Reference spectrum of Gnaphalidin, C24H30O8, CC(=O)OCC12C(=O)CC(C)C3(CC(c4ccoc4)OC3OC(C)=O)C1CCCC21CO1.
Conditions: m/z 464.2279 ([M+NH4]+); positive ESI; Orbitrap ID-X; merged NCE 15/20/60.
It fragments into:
strong (>30%): 297.1488 [C19H21O3+] 327.1592 [C20H23O4+]
medium (5-30%): 79.0540 [C6H7+] 81.0333 [C5H5O+] 91.0540 [C7H7+] 93.0697 [C7H9+] 95.0490 [C6H7O+] 105.0696 [C8H9+] 117.0697 [C9H9+] 145.0648 [C10H9O+] 163.0754 [C10H11O2+] 281.1540 [C19H21O2+] 299.1647 [C19H23O3+] 309.1488 [C20H21O3+] 357.1698 [C21H25O5+] 387.1806 [C22H27O6+]
